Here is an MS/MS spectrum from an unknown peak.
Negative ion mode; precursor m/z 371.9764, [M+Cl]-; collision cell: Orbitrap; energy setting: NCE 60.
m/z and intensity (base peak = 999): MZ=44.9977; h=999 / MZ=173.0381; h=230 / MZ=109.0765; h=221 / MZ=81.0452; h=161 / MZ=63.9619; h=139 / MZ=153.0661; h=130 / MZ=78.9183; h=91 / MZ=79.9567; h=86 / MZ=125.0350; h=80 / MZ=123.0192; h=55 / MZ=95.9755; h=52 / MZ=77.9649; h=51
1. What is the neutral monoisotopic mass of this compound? 337.0062
2. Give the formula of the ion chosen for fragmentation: C13H12BrClN3O3-
3. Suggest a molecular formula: C13H12BrN3O3
4. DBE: 9
5. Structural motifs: amide, pyridine, furan, aryl bromide
6. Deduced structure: Brc1ccc(C(=O)NCCNC(=O)c2cccnc2)o1
